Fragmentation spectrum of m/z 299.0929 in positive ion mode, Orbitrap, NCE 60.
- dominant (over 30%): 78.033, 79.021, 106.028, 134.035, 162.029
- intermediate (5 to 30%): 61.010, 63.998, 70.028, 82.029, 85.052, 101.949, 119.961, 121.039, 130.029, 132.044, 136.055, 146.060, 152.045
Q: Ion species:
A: [M+H]+
Q: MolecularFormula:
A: C15H11FN4O2
Q: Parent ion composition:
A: C15H12FN4O2+
Q: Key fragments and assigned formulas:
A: 162.029 C7H4N3O2+, 146.060 C9H8NO+, 136.055 C8H7FN+, 134.035 C6H4N3O+, 132.044 C8H6NO+, 130.029 C8H4NO+, 70.028 C3H4NO+
Q: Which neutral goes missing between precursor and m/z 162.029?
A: C8H8FN
Q: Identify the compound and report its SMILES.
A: O=C(c1ccc2n[nH]c(=O)n2c1)N1CCc2cc(F)ccc21
